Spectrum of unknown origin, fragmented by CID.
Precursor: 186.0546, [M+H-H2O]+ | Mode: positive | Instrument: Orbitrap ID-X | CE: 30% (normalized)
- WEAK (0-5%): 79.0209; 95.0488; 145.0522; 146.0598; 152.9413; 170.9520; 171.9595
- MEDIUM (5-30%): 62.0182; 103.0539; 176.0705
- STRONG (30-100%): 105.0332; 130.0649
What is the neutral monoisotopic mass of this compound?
203.0582
Q: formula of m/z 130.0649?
C9H8N+
Provide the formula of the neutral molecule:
C11H9NO3
Tentative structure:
OC(=O)c1nc(C)oc1-c1ccccc1
